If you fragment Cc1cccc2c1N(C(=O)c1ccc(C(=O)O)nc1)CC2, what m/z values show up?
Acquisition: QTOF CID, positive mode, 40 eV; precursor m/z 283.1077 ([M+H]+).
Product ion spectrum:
strong (>30%): 160.0764 237.1027 219.0920 142.0659 132.0813
medium (5-30%): 210.0923 103.0182 222.0785 218.0839 78.0337 105.0214 106.0278 221.0697 192.0810 121.0284 196.0763
CCS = 166.1
